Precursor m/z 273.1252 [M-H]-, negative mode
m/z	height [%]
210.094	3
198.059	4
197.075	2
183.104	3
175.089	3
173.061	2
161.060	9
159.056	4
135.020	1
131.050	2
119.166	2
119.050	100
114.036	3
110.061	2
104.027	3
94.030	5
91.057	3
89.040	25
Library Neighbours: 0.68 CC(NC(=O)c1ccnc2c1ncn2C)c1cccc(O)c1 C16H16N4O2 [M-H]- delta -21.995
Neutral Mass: 274.1317
Formula: C15H18N2O3
Fragments: 210.094 C14H12NO-; 198.059 C12H8NO2-; 175.089 C10H11N2O-; 161.060 C10H9O2-; 119.050 C8H7O-; 94.030 C5H4NO-; 91.057 C7H7-; 89.040 C7H5-
Smiles: CC1NC(=O)CCC1NC(=O)c1ccc2c(c1)COC2
Instrument: Bruker timsTOF Pro 2
Collision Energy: 60 eV
Ccs: 170.5
